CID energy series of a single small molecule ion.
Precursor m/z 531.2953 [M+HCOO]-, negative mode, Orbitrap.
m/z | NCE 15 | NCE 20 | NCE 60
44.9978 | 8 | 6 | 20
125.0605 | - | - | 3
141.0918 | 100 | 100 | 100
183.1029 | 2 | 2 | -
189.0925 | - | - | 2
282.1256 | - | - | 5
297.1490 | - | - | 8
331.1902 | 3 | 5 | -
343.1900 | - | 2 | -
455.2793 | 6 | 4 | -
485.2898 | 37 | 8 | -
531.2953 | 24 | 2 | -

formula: C29H42O6
class: Pregnane steroids
name: Hydrocortisone cypionate
smiles: CC12CCC(=O)C=C1CCC1C2C(O)CC2(C)C1CCC2(O)C(=O)COC(=O)CCC1CCCC1
